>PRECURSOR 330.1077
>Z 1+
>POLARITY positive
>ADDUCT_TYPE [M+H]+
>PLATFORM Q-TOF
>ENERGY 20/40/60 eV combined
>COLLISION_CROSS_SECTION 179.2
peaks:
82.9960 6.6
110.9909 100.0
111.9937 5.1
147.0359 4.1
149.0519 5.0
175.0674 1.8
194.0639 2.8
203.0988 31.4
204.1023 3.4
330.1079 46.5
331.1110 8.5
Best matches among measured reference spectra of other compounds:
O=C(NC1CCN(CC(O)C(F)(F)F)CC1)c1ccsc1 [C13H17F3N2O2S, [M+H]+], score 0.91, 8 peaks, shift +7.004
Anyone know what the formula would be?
C17H16FN3OS
Q: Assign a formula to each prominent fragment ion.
203.0988 C12H12FN2+; 149.0519 C8H6FN2+; 110.9909 C5H3OS+
Groups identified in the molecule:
amide, aniline nitrogen, nitrile, benzene ring, piperidine, thiophene, aryl fluoride
Deduced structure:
C1CC(NC(=O)c2ccsc2)CCN1c1ccc(C#N)cc1F
